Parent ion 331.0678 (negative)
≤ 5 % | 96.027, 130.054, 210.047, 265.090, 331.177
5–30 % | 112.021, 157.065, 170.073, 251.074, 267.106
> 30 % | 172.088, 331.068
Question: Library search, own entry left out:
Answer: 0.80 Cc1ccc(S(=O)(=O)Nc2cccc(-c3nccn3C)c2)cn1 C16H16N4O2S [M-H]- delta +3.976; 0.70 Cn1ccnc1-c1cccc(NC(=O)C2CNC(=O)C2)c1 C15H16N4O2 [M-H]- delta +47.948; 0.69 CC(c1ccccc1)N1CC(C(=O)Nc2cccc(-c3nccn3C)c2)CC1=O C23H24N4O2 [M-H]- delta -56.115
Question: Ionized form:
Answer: [M-H]-
Question: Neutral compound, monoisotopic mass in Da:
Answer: 332.0743
Question: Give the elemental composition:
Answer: C15H13FN4O2S
Question: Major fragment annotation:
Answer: 172.088 C10H10N3-; 170.073 C10H8N3-
Question: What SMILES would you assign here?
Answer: Cn1ccnc1-c1cccc(NS(=O)(=O)c2cncc(F)c2)c1
Question: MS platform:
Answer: Bruker timsTOF Pro 2
Question: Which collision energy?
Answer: stepped 20/40/60 eV
Question: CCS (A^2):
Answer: 171.9
